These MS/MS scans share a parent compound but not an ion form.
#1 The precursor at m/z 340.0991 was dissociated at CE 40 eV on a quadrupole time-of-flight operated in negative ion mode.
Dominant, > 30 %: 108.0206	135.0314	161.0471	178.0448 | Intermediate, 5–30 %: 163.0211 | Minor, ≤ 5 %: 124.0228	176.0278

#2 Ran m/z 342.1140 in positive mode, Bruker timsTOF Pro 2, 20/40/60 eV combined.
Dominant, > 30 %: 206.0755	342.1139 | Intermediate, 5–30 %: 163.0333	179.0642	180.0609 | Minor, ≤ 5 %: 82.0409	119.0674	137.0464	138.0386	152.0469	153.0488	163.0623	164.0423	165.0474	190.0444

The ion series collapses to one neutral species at 341.1064 from 340.0991 as [M-H]-; 341.1067 from 342.1140 as [M+H]+.
Proposed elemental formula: C15H15N7OS
MS2 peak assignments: from the [M+H]+ precursor, 206.0755 C10H12N3S+; 163.0623 C7H7N4O+; 163.0333 C8H7N2S+
2D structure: Cc1sc2ncnc(NC(C)c3nnc4c(=O)[nH]ccn34)c2c1C
